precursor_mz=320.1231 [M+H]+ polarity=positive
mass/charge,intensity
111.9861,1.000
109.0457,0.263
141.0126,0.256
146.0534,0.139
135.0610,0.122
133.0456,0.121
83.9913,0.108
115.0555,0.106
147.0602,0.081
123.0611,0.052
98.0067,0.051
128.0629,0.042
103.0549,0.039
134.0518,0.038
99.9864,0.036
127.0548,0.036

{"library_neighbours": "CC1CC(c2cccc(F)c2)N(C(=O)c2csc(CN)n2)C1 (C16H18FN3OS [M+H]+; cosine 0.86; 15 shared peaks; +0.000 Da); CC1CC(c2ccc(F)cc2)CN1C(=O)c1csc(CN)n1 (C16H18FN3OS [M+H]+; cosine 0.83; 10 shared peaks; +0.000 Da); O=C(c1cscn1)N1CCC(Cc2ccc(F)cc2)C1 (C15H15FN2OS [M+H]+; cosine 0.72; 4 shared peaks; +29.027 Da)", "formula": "C16H18FN3OS", "fragments": "147.0602 C10H8F+, 146.0534 C10H7F+, 135.0610 C9H8F+, 133.0456 C9H6F+, 123.0611 C8H8F+, 111.9861 C4H2NOS+, 109.0457 C7H6F+", "diagnostic_ions": "109.0457 = fluorobenzyl", "smiles": "CC1CCN(C(=O)c2csc(CN)n2)C1c1cccc(F)c1", "instrument": "Bruker timsTOF Pro 2", "collision_energy": "60 eV", "ccs": "172.5"}
